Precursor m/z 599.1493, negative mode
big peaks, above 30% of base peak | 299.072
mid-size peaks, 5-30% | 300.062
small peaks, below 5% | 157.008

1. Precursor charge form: [2M-H]-
2. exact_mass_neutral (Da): 300.0780
3. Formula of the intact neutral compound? C12H16N2O5S
4. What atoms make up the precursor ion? C24H31N4O10S2-
5. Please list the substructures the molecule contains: carboxylic acid, amide, methoxy
6. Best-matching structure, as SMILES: COc1cc(C(=O)NCC2(C(=O)O)CCOCC2)sn1
7. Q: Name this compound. 4-{[(3-methoxy-1,2-thiazol-5-yl)formamido]methyl}oxane-4-carboxylic acid
8. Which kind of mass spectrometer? Bruker timsTOF Pro 2
9. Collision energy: stepped 20/40/60 eV
10. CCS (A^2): 220.7
